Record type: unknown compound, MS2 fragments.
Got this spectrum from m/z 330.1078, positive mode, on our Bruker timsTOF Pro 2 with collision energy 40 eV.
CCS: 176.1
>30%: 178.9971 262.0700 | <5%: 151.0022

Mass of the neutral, [M+H]+ basis: 330.1078 - 1.0073 = 329.1005 Da
Taking C17H16FN3OS from the 59 candidates at 10 ppm (+2.2 ppm error, RDBE 11).
Can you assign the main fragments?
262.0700 C14H13FNOS+, loss of C3H4N2
178.9971 C9H4FOS+, loss of C8H13N3
151.0022 C8H4FS+, loss of C9H13N3O
The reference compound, O=C(c1cc2cc(F)ccc2s1)N1CCCC1Cn1cccn1, has the formula C17H16FN3OS.
